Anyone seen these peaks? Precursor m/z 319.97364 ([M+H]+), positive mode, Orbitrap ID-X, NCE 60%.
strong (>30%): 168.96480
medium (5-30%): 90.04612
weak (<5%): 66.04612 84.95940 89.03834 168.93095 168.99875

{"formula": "C14H10BrNOS", "precursor_ion": "C14H11BrNOS+", "smiles": "Brc1ccc(CSc2nc3ccccc3o2)cc1"}
